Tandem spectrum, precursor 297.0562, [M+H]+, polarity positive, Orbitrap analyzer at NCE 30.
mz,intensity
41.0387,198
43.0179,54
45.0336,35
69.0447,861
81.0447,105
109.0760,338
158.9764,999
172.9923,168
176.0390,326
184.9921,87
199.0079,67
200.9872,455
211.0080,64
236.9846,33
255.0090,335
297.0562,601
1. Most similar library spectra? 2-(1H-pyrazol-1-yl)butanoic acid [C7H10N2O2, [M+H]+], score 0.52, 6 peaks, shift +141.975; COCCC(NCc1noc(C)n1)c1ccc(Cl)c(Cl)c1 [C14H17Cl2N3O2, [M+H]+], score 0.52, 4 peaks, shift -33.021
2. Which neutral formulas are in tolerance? C8H3F3N10 (-1.7 ppm), C14H14Cl2N2O (+2.0 ppm), C11H13N4O2PS (-2.6 ppm), C12H19Cl2O2P (-3.5 ppm), C5H12F4N6S2 (-4.0 ppm); 31 CHNOPSFCl formulas within 5 ppm
3. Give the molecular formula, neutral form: C14H14Cl2N2O
4. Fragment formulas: 255.0090 C11H9Cl2N2O+, 200.9872 C9H7Cl2O+, 176.0390 C11H9Cl+, 172.9923 C8H7Cl2+, 158.9764 C7H5Cl2+, 109.0760 C6H9N2+, 69.0447 C3H5N2+, 41.0387 C3H5+
5. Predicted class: Benzylethers
6. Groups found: benzene ring; imidazole; aryl chloride
7. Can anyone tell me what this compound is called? Enilconazole
8. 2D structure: Clc1cc(Cl)ccc1C(Cn1ccnc1)OCC=C
9. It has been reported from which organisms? Ganoderma lucidum
